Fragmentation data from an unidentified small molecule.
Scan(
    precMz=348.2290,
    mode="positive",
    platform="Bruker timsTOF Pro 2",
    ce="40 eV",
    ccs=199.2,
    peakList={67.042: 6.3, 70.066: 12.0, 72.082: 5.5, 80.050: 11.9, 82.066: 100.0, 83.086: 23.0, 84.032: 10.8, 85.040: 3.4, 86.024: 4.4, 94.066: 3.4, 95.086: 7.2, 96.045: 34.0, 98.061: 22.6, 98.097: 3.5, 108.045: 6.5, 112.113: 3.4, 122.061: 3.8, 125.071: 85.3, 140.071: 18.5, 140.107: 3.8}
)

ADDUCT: [M+H]+
FORMULA: C19H29N3O3
SMILES: C=C(C)C(C)(C)C(=O)N1CC2C(C1)C2NC(=O)CC(=O)NCC1CC1
